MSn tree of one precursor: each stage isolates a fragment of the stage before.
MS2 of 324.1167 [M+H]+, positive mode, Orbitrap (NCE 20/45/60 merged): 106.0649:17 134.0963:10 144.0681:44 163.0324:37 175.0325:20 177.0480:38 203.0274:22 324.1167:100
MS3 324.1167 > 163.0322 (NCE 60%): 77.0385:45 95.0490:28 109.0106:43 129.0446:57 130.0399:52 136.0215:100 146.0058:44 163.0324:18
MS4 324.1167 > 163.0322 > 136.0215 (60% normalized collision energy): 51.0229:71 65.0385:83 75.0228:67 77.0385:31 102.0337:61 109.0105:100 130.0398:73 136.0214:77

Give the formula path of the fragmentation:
C18H18N3OS+ -(C10H11NO)-> C8H7N2S+ -(CHN)-> C7H6NS+
Q: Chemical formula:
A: C18H17N3OS
Q: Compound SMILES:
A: CCc1ccc(NC(=O)CSc2ncnc3ccccc23)cc1
